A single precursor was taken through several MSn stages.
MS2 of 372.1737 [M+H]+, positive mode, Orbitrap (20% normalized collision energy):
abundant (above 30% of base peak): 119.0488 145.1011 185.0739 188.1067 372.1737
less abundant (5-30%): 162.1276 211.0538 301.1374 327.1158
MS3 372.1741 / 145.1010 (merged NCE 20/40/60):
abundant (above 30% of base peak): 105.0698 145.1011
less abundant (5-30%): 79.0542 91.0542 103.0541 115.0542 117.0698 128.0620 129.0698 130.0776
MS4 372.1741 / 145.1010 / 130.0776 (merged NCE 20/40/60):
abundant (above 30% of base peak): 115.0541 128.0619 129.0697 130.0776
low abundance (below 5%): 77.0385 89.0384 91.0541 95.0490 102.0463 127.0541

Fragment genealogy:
C20H26N3O2S+, minus C9H13N3O2S gives C11H13+, minus CH3 gives C10H10+
1. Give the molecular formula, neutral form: C20H25N3O2S
2. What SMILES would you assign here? CCNC(=O)c1cc(NC(=O)N2CCCC2c2cccc(C)c2)c(C)s1
